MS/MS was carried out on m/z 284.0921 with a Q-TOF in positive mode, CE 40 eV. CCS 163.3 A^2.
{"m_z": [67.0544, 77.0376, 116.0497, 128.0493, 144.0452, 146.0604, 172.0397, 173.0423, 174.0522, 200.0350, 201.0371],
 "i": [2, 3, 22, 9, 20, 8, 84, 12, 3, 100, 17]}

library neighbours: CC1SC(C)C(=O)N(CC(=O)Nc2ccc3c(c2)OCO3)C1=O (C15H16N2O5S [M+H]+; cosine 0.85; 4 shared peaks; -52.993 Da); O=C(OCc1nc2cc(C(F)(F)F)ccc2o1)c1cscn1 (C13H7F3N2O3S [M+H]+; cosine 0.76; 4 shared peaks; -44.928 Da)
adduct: [M+H]+
formula: C16H13NO4
rdbe: 11
smiles: O=C(O)c1cccc(N2C(=O)C3C4C=CC(C4)C3C2=O)c1
